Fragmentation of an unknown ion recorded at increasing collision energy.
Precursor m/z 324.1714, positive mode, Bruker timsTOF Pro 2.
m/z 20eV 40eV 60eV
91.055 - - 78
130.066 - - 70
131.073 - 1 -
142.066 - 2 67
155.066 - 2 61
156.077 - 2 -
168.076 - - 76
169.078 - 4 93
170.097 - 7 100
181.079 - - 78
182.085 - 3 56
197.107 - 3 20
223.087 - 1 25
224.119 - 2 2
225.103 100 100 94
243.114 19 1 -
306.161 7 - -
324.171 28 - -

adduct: [M+H]+
fragments: 225.103 C14H13N2O+; 223.087 C14H11N2O+; 197.107 C13H13N2+; 182.085 C12H10N2+; 181.079 C12H9N2+; 169.078 C11H9N2+; 91.055 C7H7+
formula: C19H21N3O2
smiles: C#CCC(CO)NC(=O)c1nn(-c2ccccc2C)c2c1CCC2
